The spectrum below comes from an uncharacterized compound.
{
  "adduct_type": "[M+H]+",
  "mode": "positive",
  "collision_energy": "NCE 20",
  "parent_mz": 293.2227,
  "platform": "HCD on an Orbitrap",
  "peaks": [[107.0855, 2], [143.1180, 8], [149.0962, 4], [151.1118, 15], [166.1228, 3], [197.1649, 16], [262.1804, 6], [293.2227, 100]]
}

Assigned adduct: [M+H]+. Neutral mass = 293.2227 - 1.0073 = 292.2154 Da.
5 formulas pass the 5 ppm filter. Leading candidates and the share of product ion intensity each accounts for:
C10H28N8S -1.2 ppm, 0%
C17H28N2O2 +1.2 ppm, 100%
C14H29FN2O3 -2.7 ppm, 14%
C17H28N2O2 is favoured by the fragmentation data (+1.2 ppm; RDBE 5).
Proposed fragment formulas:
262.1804 C16H24NO2+, loss of methylamine (CH5N)
197.1649 C11H21N2O+, loss of C6H8O
151.1118 C10H15O+, loss of C7H14N2O
149.0962 C10H13O+, loss of C7H16N2O
143.1180 C7H15N2O+, loss of C10H14O
Q: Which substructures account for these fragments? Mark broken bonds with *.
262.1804 *C(=O)C1CCCC1NC1C2CCOC2C12CCCC2
151.1118 *C1C2CCOC2C12CCCC2
149.0962 *C1C2CCOC2C12CCCC2
143.1180 *NC1CCCC1C(=O)NC
Match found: C17H28N2O2 / CNC(=O)C1CCCC1NC1C2CCOC2C12CCCC2
